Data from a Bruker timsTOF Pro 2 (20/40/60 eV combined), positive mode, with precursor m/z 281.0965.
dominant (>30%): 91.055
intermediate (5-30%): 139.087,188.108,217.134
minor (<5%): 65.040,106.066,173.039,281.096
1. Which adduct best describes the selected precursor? [M+H]+
2. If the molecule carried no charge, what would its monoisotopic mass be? 280.0882
3. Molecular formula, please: C13H16N2O3S
4. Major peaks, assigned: 91.055 C7H7+
5. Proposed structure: CC(C)c1cc(NS(=O)(=O)Cc2ccccc2)no1
